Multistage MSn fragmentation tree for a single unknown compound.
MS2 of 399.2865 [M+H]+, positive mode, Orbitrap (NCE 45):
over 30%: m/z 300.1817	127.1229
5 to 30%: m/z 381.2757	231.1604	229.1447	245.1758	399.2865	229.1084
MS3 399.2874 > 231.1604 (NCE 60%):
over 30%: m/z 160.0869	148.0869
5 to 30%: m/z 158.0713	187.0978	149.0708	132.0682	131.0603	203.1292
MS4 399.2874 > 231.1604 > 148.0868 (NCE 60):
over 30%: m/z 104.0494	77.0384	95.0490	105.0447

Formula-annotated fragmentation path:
C22H35N6O+ -(C9H16N2O)-> C13H19N4+
Formula: C22H34N6O
Name: N,N-DIETHYL-5,7-DIMETHYL-2-[4-(2-METHYLPROPYL)PIPERAZINE-1-CARBONYL]PYRIDO[2,3-D]PYRIMIDIN-4-AMINE
Smiles: CCN(CC)c1nc(C(=O)N2CCN(CC(C)C)CC2)nc2nc(C)cc(C)c12
